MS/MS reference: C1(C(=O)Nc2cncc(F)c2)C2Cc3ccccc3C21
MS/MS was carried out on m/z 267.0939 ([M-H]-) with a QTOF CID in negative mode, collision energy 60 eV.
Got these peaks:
111.036 ... 1.00 C5H4FN2-
129.071 ... 0.37 C10H9-
128.063 ... 0.09 C10H8-
91.029 ... 0.06 C5H3N2-
114.047 ... 0.06 C9H6-
65.014 ... 0.03
89.015 ... 0.02
